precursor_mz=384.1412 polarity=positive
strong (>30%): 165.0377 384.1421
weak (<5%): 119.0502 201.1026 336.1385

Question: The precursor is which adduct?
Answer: [M+H]+
Question: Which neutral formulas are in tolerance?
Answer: C17H25N3O3S2 (+0.5 ppm), C11H26N7O2PS2 (+3.2 ppm), C18H15F2N7O (+8.6 ppm); 107 CHNOPSFCl formulas within 10 ppm
Question: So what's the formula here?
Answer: C17H25N3O3S2
Question: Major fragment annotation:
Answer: 165.0377 C9H9OS+
Question: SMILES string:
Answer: CSCc1cccc(C(=O)N2CCN(S(=O)(=O)N3CCCC3)CC2)c1
Question: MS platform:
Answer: Bruker timsTOF Pro 2
Question: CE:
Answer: 20 eV
Question: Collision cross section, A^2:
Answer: 191.3
